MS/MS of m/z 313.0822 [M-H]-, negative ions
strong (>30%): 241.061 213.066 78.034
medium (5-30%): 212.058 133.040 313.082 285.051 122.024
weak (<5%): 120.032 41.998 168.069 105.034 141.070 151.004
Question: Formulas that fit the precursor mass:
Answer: C14H16F2N2O2S (-1.8 ppm), C16H14N2O5 (-2.5 ppm), C9H14N8O3S (-4.7 ppm); 27 CHNOPSFCl formulas within 5 ppm
Question: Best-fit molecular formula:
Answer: C16H14N2O5
Question: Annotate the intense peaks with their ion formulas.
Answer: 285.051 C14H9N2O5-; 241.061 C13H9N2O3-; 213.066 C12H9N2O2-
Question: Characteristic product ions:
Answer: 41.998 = cyanate
Question: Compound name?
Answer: ethyl 3-hydroxy-5-methyl-6-oxo-1-phenyl-1,6-dihydropyrano[2,3-c]pyrazole-4-carboxylate
Question: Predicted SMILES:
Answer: CCOC(=O)c1c(C)c(=O)oc2c1c(=O)[nH]n2-c1ccccc1
Question: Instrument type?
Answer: Orbitrap ID-X
Question: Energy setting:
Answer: NCE 45%
